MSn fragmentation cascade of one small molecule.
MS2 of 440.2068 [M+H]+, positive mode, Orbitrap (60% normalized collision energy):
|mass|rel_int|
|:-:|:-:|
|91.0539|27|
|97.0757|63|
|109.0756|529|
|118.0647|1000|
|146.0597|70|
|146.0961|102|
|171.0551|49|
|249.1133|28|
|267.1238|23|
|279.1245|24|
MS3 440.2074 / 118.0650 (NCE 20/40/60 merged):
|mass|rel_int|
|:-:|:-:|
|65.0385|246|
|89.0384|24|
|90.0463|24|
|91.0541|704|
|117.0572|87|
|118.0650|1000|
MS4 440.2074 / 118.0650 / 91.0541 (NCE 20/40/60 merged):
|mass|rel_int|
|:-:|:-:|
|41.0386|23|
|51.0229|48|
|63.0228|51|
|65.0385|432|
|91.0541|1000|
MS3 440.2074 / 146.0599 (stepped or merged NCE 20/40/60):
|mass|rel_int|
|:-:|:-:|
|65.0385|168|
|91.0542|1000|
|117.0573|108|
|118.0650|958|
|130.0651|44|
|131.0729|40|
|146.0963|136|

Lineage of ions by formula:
C26H26N5O2+, minus C18H18N4O2 gives C8H8N+, minus CHN gives C7H7+
C26H26N5O2+, minus C17H18N4O gives C9H8NO+
Suggest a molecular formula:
C26H25N5O2
Candidate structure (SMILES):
Cc1cc(C)n(-c2nc(-c3ccccc3)cc(=O)n2CC(=O)N2CCCc3ccccc32)n1
